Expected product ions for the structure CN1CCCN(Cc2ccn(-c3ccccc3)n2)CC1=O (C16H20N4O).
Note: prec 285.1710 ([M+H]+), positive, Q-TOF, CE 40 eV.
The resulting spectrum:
157.0767, 999
130.0656, 115
117.0579, 77
116.0499, 40
156.0689, 20
CCS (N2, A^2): 164.6
